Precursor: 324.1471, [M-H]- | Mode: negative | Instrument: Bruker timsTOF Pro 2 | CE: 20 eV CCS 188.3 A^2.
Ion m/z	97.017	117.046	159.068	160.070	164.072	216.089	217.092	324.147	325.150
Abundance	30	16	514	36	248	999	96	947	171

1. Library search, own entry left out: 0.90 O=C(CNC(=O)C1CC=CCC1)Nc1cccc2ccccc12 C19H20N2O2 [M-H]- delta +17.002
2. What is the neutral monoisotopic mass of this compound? 325.1539
3. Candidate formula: C17H19N5O2
4. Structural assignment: c1cc(-n2cncn2)ccc1NC(=O)CNC(=O)CC1C=CCC1
5. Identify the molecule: 2-(cyclopent-2-en-1-yl)-N-({[4-(1H-1,2,4-triazol-1-yl)phenyl]carbamoyl}methyl)acetamide
